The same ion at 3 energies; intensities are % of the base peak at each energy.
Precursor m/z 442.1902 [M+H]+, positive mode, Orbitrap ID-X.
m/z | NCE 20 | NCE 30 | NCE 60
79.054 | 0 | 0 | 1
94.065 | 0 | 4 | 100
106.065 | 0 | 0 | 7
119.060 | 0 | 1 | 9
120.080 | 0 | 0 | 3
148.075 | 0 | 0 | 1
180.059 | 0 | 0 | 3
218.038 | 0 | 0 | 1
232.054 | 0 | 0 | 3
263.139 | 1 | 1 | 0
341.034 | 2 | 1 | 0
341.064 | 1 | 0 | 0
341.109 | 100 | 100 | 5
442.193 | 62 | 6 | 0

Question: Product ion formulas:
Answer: 94.065 C6H8N+
Question: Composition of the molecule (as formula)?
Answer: C22H27N5O3S
Question: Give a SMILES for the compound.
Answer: COc1ccc(-n2c(Cc3cccn3C)nnc2SCC(=O)NCC2CCCO2)cc1
